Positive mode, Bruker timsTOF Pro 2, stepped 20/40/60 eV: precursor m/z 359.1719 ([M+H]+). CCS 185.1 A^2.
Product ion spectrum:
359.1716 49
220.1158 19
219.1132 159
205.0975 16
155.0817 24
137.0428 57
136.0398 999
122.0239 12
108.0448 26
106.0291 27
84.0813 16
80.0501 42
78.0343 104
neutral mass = 358.1641
precursor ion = C18H23N4O4+
formula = C18H22N4O4
groups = amide; methoxy; pyridine; piperidine
smiles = C1(c2nnc(C3CCCO3)o2)CCCCN1C(=O)c1cccnc1OC
